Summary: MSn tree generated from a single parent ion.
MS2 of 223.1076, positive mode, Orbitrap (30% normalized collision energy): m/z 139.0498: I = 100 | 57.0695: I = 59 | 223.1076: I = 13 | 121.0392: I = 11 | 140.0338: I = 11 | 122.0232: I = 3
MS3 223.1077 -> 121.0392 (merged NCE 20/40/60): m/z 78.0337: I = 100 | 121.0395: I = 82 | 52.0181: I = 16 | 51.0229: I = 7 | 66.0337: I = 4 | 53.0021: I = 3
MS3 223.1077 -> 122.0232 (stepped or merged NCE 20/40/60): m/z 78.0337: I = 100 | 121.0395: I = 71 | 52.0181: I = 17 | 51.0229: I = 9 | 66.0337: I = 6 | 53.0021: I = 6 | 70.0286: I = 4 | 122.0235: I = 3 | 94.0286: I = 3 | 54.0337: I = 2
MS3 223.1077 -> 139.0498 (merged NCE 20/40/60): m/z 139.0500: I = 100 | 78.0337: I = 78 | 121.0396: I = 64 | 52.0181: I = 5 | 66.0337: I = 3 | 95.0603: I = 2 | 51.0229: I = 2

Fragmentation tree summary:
C11H15N2O3+ -(C5H10O2)-> C6H5N2O+
C11H15N2O3+ -(C5H11NO)-> C6H4NO2+
C11H15N2O3+ -(C5H8O)-> C6H7N2O2+
adduct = [M+H]+
formula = C11H14N2O3
smiles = CC(C)(C)C(=O)Nc1ccncc1C(=O)O
